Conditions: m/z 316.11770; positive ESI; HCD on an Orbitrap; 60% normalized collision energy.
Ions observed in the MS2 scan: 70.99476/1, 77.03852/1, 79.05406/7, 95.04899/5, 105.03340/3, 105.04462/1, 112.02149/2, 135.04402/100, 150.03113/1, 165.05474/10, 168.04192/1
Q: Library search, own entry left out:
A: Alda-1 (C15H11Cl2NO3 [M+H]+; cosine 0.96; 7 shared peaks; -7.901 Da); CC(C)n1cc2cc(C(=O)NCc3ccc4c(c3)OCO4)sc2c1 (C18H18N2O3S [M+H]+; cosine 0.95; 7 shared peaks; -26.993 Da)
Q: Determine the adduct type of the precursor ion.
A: [M+H]+
Q: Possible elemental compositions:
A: C17H17NO5 (-0.8 ppm), C8H19FN5O5P (-1.1 ppm), C10H17N7O3S (-3.0 ppm), C12H17F4NO4 (+3.3 ppm), C7H19Cl2N9O (+4.6 ppm); 24 CHNOPSFCl formulas within 5 ppm
Q: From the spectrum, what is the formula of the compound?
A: C17H17NO5
Q: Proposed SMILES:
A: COc1cccc(OC)c1C(=O)NCc1ccc2c(c1)OCO2
